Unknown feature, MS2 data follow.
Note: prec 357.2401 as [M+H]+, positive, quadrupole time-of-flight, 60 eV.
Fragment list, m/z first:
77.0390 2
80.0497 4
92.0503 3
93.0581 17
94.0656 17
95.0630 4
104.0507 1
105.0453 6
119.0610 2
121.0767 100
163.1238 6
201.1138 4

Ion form [M+H]+; neutral M computed as 357.2401 - 1.0073 = 356.2328.
There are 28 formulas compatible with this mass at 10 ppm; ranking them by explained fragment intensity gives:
C19H33FN2OS +8.6 ppm, 100%
C16H29FN6O2 -2.2 ppm, 98%
C17H33N4O2P -3.6 ppm, 98%
C19H28N6O +1.0 ppm, 97%
Equal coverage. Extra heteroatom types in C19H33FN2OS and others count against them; C19H28N6O stands (+1.0 ppm, RDBE 9).
Reading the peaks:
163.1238 C10H15N2+, loss of C9H14N4O
121.0767 C7H9N2+, loss of C12H20N4O
105.0453 C6H5N2+, loss of C13H24N4O
94.0656 C6H8N+, loss of C13H21N5O
93.0581 C6H7N+, loss of C13H22N5O
Cleavage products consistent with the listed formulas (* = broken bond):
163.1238 *Cc1ccc(N(C)C(C)C)nc1
121.0767 *Cc1ccc(N(*)C)nc1
94.0656 *Cc1ccc(*)nc1
93.0581 *Cc1ccc(*)nc1
ID: CC(C)N(C)c1ccc(CNC2CCC(=O)NC2c2cnn(C)c2)cn1  FORMULA: C19H28N6O
Configuration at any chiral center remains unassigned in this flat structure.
